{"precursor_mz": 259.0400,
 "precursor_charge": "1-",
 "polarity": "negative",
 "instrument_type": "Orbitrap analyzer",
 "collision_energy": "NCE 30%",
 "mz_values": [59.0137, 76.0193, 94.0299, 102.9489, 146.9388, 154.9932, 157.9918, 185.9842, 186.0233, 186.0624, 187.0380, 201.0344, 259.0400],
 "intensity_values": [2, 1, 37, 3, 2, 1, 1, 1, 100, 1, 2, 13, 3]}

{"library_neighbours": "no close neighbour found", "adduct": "[M-H]-", "formula": "C9H12N2O5S", "groups": "carboxylic acid, sulfonamide, pyridine", "smiles": "CCOc1ccc(S(=O)(=O)NCC(=O)O)cn1"}
